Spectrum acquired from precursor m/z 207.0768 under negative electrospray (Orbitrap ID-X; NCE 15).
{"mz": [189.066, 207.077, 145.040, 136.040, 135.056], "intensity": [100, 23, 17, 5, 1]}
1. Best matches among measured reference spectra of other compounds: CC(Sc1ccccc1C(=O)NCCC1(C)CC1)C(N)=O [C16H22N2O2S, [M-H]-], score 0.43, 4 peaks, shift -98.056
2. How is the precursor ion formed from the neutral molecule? [M-H]-
3. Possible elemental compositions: C5H13ClN6O (+0.7 ppm), C8H14F2N2S (-2.4 ppm), C10H12N2O3 (-3.4 ppm)
4. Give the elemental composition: C10H12N2O3
5. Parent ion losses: H2O (water) to 189.066
6. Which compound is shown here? Anthraniloylalanin
7. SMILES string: CC(NC(=O)c1ccccc1N)C(=O)O
